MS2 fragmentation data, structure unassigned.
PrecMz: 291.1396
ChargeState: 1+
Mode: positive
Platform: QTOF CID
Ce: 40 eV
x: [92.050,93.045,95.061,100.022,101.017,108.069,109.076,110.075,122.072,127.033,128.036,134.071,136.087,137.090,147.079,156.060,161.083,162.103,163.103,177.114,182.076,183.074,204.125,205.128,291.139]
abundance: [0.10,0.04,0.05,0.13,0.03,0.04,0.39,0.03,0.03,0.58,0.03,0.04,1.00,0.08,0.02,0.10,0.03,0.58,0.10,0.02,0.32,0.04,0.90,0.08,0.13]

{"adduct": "[M+H]+", "precursor_ion": "C13H19N6S+", "fragments": "162.103 C9H12N3+, 136.087 C7H10N3+, 127.033 C5H7N2S+", "formula": "C13H18N6S", "groups": "aniline nitrogen; piperazine; pyrimidine", "name": "4-[4-(3-ethyl-1,2,4-thiadiazol-5-yl)piperazin-1-yl]-6-methylpyrimidine", "smiles": "CCc1nsc(N2CCN(c3cc(C)ncn3)CC2)n1"}
